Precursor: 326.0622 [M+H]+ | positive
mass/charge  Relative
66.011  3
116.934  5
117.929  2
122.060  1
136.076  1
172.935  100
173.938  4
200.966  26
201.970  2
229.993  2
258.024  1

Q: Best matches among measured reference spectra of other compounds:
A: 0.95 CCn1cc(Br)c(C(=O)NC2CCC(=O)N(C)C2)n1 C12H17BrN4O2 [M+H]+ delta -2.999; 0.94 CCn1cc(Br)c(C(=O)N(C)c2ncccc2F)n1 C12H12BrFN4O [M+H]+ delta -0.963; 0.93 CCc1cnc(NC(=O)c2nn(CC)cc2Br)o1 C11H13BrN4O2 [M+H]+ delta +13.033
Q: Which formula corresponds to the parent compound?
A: C12H16BrN5O
Q: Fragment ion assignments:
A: 200.966 C6H6BrN2O+, 172.935 C4H2BrN2O+
Q: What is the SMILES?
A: CCn1cc(Br)c(C(=O)N(C)CCn2cccn2)n1
Q: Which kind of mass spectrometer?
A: Bruker timsTOF Pro 2
Q: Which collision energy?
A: 60 eV
